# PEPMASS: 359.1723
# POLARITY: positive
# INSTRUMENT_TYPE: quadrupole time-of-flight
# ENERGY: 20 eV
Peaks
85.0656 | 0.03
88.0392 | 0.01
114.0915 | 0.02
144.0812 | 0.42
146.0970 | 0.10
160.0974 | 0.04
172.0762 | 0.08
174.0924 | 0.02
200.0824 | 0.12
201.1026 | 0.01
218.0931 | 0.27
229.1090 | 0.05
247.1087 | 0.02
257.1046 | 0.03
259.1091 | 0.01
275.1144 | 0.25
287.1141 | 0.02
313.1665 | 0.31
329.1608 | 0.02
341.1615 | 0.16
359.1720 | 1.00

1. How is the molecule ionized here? [M+H]+
2. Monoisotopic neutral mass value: 358.1641
3. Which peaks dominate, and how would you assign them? 313.1665 C17H21N4O2+; 275.1144 C13H15N4O3+; 218.0931 C11H12N3O2+
4. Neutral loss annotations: CH2O2 (formic acid (or H2O + CO)) to 313.1665
5. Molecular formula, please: C18H22N4O4
6. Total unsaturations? 10
7. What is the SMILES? OC(=O)CN(C(=O)Cc1nnn(-c2ccccc2)c1C)C1CCOCC1
